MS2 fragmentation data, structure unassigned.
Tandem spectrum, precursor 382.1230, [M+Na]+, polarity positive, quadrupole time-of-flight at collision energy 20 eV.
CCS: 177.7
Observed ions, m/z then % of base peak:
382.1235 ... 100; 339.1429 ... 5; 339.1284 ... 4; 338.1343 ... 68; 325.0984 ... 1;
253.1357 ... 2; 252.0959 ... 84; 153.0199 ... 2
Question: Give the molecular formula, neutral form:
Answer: C17H20F3NO4
Question: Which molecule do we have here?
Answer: 2-methoxy-2-methyl-2-({2-[2-(trifluoromethyl)phenyl]cyclopentyl}carbamoyl)acetic acid
Question: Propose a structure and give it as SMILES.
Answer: COC(C)(C(=O)O)C(=O)NC1CCCC1c1ccccc1C(F)(F)F
